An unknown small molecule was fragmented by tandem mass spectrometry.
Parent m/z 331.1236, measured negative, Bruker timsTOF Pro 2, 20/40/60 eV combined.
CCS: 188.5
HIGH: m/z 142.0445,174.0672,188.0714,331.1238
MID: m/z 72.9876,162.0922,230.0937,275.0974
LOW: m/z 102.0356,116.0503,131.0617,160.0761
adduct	[M-H]-
precursor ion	C16H19N4O2S-
fragments	275.0974 C13H15N4OS-, 188.0714 C11H10NO2-, 162.0922 C10H12NO-, 142.0445 C5H8N3S-
formula	C16H20N4O2S
rdbe	9
groups	amide, benzene ring
smiles	CCC(=O)NC(C(=O)Nc1nnc(C(C)C)s1)c1ccccc1
